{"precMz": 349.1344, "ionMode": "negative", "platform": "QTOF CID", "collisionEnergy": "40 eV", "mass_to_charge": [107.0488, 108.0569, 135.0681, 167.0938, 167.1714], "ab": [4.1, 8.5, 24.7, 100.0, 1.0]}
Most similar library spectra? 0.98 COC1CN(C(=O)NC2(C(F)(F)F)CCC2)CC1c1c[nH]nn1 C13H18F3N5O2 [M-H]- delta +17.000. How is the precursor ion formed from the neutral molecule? [M-H]-. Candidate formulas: C16H22N4O3S (+1.2 ppm), C14H24F5O2P (-4.9 ppm), C22H23O2P (-5.4 ppm); 73 CHNOPSFCl formulas within 10 ppm. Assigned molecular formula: C16H22N4O3S. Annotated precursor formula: C16H21N4O3S-. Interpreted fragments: 167.0938 C7H11N4O-; 135.0681 C6H7N4-; 108.0569 C5H6N3-. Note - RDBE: 8. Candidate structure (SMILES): C1C(OC)C(c2c[nH]nn2)CN1S(=O)(=O)Cc1c(C)cccc1C.
